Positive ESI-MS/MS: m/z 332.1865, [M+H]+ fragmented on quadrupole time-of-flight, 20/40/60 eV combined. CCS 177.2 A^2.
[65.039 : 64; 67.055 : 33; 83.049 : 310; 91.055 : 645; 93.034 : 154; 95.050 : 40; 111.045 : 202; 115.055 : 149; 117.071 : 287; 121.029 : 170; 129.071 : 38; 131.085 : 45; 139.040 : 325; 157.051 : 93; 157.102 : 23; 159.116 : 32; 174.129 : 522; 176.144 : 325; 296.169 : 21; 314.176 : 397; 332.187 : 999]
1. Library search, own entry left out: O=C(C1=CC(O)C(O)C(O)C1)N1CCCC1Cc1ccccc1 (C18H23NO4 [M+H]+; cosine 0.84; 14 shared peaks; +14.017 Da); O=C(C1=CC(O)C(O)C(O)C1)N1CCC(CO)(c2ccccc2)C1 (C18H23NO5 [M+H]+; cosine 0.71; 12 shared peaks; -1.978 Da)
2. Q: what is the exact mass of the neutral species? 331.1784
3. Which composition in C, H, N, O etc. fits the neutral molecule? C19H25NO4
4. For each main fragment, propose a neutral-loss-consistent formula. 314.176 C19H24NO3+, 176.144 C12H18N+, 174.129 C12H16N+, 139.040 C7H7O3+, 117.071 C9H9+, 111.045 C6H7O2+, 91.055 C7H7+, 83.049 C5H7O+
5. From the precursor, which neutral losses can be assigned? H2O (water) to 314.176
6. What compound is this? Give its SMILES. O=C(C1=CC(O)C(O)C(O)C1)N1CCCCCC1c1ccccc1
7. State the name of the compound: (1R,2S,3R)-5-(2-phenylazepane-1-carbonyl)cyclohex-4-ene-1,2,3-triol
